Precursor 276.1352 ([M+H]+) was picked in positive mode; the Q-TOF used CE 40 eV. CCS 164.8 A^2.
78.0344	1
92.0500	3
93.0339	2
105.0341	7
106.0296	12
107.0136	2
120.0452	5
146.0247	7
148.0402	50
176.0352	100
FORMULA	C14H17N3O3
FRAGMENTS	176.0352 C9H6NO3+, 148.0402 C8H6NO2+, 146.0247 C8H4NO2+, 106.0296 C6H4NO+, 105.0341 C7H5O+
GROUPS	amide; lactam; secondary amine; benzene ring; piperazine
SMILES	CC1CNCCN1C(=O)c1cccc2c1OCC(=O)N2
